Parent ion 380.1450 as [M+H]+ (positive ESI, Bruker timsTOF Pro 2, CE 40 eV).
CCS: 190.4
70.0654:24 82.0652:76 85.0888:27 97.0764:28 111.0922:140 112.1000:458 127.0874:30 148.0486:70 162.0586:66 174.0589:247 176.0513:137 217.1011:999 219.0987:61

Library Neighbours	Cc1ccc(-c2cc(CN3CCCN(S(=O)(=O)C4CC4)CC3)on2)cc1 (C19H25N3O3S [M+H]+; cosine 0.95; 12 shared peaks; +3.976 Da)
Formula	C18H22FN3O3S
Fragments	176.0513 C10H7FNO+; 174.0589 C7H12NO2S+; 162.0586 C6H12NO2S+; 112.1000 C6H12N2+; 111.0922 C6H11N2+; 82.0652 C5H8N+
Smiles	O=S(=O)(C1CC1)N1CCCN(Cc2cc(-c3ccc(F)cc3)no2)CC1
